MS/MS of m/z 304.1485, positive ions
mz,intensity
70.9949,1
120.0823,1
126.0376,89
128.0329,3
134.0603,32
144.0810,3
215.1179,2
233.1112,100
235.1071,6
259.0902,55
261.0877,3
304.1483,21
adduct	[M+H]+
candidate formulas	C16H21N3OS (+2.3 ppm), C12H21N3O6 (-6.0 ppm), C18H22ClNO (+7.4 ppm); 29 CHNOPSFCl formulas within 10 ppm
formula	C16H21N3OS
neutral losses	C2H7N (dimethylamine or ethylamine) to 259.0902
rdbe	8
smiles	CCNC(=O)c1ccc(NCc2csc(CC)n2)c(C)c1
instrument	Bruker timsTOF Pro 2
collision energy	20 eV
ccs	179.6
